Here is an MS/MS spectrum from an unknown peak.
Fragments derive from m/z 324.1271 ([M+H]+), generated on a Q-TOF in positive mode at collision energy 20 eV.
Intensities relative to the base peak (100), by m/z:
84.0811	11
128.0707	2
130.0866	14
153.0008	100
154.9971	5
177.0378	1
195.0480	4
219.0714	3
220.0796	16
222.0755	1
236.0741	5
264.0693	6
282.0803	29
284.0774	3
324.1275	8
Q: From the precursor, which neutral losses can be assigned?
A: C3H6 (propene) to 282.0803
Q: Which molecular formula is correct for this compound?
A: C16H21NO4S
Q: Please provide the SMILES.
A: S(=O)(c1ccc(C(=O)N2CCCCC2C(=O)O)cc1)C(C)C
